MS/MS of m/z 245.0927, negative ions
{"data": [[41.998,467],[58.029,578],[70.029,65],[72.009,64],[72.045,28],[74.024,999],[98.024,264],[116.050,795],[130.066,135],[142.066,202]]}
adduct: [M-H]-
formula: C13H14N2O3
diagnostic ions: 74.024 = glycinate, 41.998 = cyanate
rdbe: 8
smiles: CC(=O)NC(Cc1c[nH]c2ccccc12)C(=O)O
name: N-Acetyl-DL-tryptophan
instrument: Orbitrap ID-X
collision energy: NCE 60
